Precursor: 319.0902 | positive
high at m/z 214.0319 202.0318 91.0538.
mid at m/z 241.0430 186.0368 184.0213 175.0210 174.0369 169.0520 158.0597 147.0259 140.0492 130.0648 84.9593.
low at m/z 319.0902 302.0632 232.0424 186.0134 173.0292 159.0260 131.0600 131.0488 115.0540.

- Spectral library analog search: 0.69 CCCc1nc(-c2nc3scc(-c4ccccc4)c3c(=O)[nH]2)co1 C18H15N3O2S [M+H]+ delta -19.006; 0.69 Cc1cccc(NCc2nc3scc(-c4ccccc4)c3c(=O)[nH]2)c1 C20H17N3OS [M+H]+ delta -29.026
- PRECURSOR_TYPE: [M+H]+
- So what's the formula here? C19H14N2OS
- formula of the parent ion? C19H15N2OS+
- Please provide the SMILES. c1ccccc1-c1csc2nc(Cc3ccccc3)[nH]c(=O)c12
- Which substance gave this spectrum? 2-benzyl-5-phenylthieno[2,3-d]pyrimidin-4(3H)-one
- Instrument: Orbitrap ID-X
- Energy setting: 60% (normalized)
